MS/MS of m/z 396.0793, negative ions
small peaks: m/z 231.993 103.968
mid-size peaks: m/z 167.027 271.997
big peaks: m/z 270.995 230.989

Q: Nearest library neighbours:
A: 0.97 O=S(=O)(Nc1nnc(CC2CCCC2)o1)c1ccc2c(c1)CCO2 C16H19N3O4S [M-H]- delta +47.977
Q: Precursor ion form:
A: [M-H]-
Q: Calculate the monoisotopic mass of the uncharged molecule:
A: 397.0863
Q: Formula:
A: C17H20ClN3O4S
Q: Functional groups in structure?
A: sulfonamide; benzene ring; aryl chloride
Q: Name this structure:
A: 7-chloro-N-[5-(cyclopentylmethyl)-1,3,4-oxadiazol-2-yl]-2-methyl-2,3-dihydro-1-benzofuran-5-sulfonamide
Q: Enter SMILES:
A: CC1Cc2cc(S(=O)(=O)Nc3nnc(CC4CCCC4)o3)cc(Cl)c2O1
Q: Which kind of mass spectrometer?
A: Bruker timsTOF Pro 2
Q: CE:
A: 40 eV
Q: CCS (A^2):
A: 194.8
